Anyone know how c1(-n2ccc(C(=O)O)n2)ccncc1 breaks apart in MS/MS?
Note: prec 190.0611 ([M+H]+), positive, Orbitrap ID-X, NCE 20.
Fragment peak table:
96.044,0.02|119.060,0.06|146.071,0.14 [C8H8N3+]|190.061,1.00 [C9H8N3O2+]
